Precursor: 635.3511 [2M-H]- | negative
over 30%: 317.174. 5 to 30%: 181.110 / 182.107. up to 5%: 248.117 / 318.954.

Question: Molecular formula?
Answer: C15H22N6O2
Question: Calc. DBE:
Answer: 8
Question: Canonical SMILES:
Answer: O=C(Cc1c(C)n[nH]c1C)N(C)CC1OCCC1c1ncn[nH]1
Question: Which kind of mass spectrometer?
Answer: Bruker timsTOF Pro 2
Question: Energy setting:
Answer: 20/40/60 eV combined
